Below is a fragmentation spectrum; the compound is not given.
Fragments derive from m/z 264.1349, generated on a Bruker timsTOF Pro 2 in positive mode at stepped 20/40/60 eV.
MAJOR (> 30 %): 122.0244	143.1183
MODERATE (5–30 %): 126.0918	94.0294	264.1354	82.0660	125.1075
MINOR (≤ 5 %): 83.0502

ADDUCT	[M+H]+
FORMULA	C13H17N3O3
SMILES	NC(=O)CC1CCN(C(=O)c2ccc(O)nc2)CC1
